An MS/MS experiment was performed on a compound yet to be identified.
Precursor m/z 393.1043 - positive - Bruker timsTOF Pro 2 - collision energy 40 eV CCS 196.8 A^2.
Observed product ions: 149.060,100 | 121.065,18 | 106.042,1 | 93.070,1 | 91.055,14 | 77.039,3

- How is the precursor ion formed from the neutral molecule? [M+H]+
- What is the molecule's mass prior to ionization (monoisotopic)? 392.0961
- What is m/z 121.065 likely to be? C8H9O+
- Neutral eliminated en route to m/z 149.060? C10H13ClN2OS
- Neutral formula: C19H21ClN2O3S
- What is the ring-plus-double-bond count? 10
- Proposed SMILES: COc1cc(C(=O)N2CCC(C)(NC(=O)c3cc(Cl)cs3)C2)ccc1C
